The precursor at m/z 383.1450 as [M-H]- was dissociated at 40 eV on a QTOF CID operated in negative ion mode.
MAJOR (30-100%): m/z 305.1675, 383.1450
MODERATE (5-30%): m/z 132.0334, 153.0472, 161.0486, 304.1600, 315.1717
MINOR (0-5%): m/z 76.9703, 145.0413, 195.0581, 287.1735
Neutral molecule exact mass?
384.1519
What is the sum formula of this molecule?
C18H25FN2O4S
Give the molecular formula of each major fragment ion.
305.1675 C17H22FN2O2-; 304.1600 C17H21FN2O2-; 161.0486 C9H7NO2-
What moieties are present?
amide; aniline nitrogen; sulfonamide; benzene ring; aryl fluoride
Can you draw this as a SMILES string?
c1c(C(=O)NCC2CCC3(CCCCC3)O2)ccc(F)c1NS(C)(=O)=O
